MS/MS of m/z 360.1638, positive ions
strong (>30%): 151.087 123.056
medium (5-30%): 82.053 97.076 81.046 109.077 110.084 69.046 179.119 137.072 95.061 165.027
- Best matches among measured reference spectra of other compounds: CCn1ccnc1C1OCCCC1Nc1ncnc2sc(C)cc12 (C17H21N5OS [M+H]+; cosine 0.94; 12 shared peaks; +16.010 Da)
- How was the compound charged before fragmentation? [M+H]+
- Formula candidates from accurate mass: C18H19F2N5O (+2.1 ppm), C18H22FN5S (-4.1 ppm), C12H21F4N5O3 (-4.3 ppm), C19H28Cl2FN (-4.9 ppm); 61 CHNOPSFCl formulas within 10 ppm
- What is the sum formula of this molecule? C18H19F2N5O
- Output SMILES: CCn1ccnc1C1OCCCC1Nc1ncnc2cc(F)c(F)cc12
- Instrument: Bruker timsTOF Pro 2
- Collision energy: 60 eV
- Collision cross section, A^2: 182.3
